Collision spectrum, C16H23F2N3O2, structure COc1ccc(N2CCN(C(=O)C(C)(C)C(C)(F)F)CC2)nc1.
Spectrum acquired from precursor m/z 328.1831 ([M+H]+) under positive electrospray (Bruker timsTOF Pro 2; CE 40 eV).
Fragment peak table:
mz: 65.020 | relInt: 10 | ann: C2H3F2+
mz: 67.054 | relInt: 7 | ann: C5H7+
mz: 87.060 | relInt: 100 | ann: C5H8F+
mz: 107.067 | relInt: 50 | ann: C5H9F2+
mz: 124.063 | relInt: 6 | ann: C6H8N2O+
mz: 125.071 | relInt: 7 | ann: C6H9N2O+
mz: 135.065 | relInt: 3
mz: 137.071 | relInt: 5 | ann: C7H9N2O+
mz: 149.071 | relInt: 4 | ann: C8H9N2O+
mz: 151.087 | relInt: 16 | ann: C8H11N2O+
mz: 158.098 | relInt: 13 | ann: C8H13FNO+
mz: 162.079 | relInt: 2 | ann: C9H10N2O+
mz: 177.102 | relInt: 7 | ann: C10H13N2O+
mz: 178.101 | relInt: 12
mz: 192.113 | relInt: 12 | ann: C10H14N3O+
mz: 220.108 | relInt: 21 | ann: C11H14N3O2+
